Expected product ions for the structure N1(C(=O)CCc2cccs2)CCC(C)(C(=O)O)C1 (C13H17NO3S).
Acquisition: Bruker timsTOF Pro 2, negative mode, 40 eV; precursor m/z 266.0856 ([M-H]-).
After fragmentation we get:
high: 82.0298 [C4H4NO-],111.0280 [C6H7S-],128.0722 [C6H10NO2-]
mid: 82.9965 [C4H3S-],120.0444 [C7H6NO-],150.0927 [C9H12NO-]
low: 109.0098,154.0330 [C7H8NOS-]
CCS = 166.6
